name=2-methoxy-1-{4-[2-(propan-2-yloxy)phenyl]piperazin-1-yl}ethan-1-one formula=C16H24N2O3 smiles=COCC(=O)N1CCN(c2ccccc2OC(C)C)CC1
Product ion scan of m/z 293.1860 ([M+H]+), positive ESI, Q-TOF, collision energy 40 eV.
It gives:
120.045 59
132.045 86
136.077 100
142.087 86
148.076 95
176.095 40
179.118 28
208.098 72
Collision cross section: 170.0
